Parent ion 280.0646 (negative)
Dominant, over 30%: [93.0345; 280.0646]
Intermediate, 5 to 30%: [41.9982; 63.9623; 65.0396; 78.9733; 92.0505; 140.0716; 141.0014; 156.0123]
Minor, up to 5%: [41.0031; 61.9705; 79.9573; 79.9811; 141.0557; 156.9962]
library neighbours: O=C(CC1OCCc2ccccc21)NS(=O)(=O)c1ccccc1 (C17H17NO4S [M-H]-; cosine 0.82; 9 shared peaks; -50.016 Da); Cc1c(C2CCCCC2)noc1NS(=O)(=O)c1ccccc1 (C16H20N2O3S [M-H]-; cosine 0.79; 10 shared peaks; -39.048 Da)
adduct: [M-H]-
formula: C13H15NO4S
precursor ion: C13H14NO4S-
fragments: 156.0123 C6H6NO2S-, 141.0014 C6H5O2S-, 140.0716 C7H10NO2-, 93.0345 C6H5O-, 92.0505 C6H6N-, 78.9733 HNO2S-, 63.9623 O2S-, 41.9982 CNO-
diagnostic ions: 41.9982 = cyanate
smiles: O=C(NS(=O)(=O)c1ccccc1)C1CC2CCC1O2
instrument: Orbitrap ID-X, MSn scans merged into one pseudo-MS2
collision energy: NCE 20/40/60 merged
